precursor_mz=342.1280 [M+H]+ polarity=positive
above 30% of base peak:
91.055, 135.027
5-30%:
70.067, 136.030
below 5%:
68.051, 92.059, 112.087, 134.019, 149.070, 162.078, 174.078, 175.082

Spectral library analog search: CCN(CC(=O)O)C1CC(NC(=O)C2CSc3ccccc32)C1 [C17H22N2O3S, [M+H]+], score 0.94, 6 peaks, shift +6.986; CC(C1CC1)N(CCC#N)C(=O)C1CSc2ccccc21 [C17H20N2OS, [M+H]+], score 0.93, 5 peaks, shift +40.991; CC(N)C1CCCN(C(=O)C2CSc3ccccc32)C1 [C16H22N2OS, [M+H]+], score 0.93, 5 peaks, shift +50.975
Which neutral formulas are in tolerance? C12H25Cl2N5S (-0.1 ppm), C15H17F6NO (-2.1 ppm), C18H19N3O2S (+2.7 ppm), C10H23N5O4S2 (+4.6 ppm); 67 CHNOPSFCl formulas within 10 ppm
What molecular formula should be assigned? C18H19N3O2S
Which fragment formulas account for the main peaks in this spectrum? 135.027 C8H7S+, 91.055 C7H7+, 70.067 C4H8N+
RDBE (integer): 11
Annotated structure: c1(C2CCCN2C(=O)C2Cc3ccccc3S2)noc(C2CC2)n1
Instrument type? Bruker timsTOF Pro 2
Which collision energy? 60 eV
Collision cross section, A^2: 180.4
